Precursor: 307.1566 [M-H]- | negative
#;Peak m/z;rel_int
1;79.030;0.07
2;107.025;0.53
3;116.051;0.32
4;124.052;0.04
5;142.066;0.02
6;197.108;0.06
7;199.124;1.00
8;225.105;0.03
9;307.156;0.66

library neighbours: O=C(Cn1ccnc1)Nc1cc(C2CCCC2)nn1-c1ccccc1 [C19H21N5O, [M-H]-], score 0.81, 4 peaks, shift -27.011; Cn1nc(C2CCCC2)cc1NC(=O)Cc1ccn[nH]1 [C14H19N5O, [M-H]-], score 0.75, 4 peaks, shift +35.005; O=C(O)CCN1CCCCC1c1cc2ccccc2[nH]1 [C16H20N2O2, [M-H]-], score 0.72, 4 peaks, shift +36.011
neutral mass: 308.1637
formula: C18H20N4O
fragments: 199.124 C13H15N2-, 116.051 C8H6N-, 107.025 C5H3N2O-
rdbe: 11
groups: amide, benzene ring, indole, piperidine, imidazole
smiles: O=C(Cc1ncc[nH]1)N1CCCCC1c1cc2ccccc2[nH]1
instrument: Bruker timsTOF Pro 2
collision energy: 20/40/60 eV combined
ccs: 182.9
